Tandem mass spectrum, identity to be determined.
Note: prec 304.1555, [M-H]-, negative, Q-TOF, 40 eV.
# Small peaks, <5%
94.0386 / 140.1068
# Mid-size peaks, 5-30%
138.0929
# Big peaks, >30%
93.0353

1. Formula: C17H23NO4
2. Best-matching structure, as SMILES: O=C(O)c1ccccc1OCCN1CC2CCC(O)CC2C1
3. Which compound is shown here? rac-2-{2-[(3aR,5R,7aS)-5-hydroxy-octahydro-1H-isoindol-2-yl]ethoxy}benzoic acid
